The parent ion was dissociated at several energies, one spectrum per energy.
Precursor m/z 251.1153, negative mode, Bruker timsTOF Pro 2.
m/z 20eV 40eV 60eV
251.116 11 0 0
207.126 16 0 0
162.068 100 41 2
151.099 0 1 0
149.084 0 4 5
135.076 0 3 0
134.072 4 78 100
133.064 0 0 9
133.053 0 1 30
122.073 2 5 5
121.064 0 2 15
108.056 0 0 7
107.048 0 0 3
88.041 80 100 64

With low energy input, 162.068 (C8H8N3O-) is the prominent product ion; with high energy input, 134.072 (C7H8N3-) is.
How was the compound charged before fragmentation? [M-H]-
Formula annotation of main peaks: 207.126 C10H15N4O-; 162.068 C8H8N3O-; 134.072 C7H8N3-; 133.053 C6H5N4-; 88.041 C3H6NO2-
Give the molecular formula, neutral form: C11H16N4O3
Putative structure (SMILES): CN(CC(=O)O)C(=O)Cc1nc(C2CC2)nn1C
